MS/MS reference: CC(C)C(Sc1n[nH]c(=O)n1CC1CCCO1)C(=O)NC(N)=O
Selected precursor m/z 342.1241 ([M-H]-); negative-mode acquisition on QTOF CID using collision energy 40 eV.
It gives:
[72.986,3]
[99.031,5]
[172.054,5]
[199.042,100]
[200.050,26]
CCS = 184.6
